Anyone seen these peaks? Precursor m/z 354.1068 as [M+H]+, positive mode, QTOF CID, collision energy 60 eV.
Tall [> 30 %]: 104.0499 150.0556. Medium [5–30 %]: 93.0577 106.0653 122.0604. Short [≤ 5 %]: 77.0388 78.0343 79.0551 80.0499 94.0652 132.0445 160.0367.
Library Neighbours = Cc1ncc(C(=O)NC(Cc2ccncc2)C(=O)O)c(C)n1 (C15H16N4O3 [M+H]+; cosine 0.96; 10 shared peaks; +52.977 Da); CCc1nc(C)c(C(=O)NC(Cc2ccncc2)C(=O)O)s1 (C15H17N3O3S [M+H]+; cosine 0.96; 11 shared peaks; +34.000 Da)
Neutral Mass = 353.0987
Candidate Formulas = C16H14F3N3O3 (+2.3 ppm), C15H19ClF3NO3 (-2.9 ppm), C16H20NO6P (-9.3 ppm); 96 CHNOPSFCl formulas within 10 ppm
Formula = C16H14F3N3O3
Groups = carboxylic acid, amide, pyridine, trifluoromethyl
Smiles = Cc1nc(C(F)(F)F)ccc1C(=O)NC(Cc1ccncc1)C(=O)O
